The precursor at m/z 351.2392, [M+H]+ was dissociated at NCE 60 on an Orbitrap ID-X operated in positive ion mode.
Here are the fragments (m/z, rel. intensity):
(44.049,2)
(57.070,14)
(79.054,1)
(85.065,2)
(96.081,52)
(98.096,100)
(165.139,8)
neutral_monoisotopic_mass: 350.2318
Assign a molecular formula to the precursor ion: C18H31N4O3+
Base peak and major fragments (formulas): 165.139 C10H17N2+; 98.096 C6H12N+; 96.081 C6H10N+; 57.070 C4H9+
Give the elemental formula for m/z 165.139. C10H17N2+
Going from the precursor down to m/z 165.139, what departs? C8H14N2O3
Which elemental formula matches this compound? C18H30N4O3
Substructure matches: amide, alcohol, tertiary amine, piperidine, pyrrolidine
What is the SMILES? Cc1noc(C2CC(O)CN2CC2CCN(C(=O)CC(C)C)CC2)n1
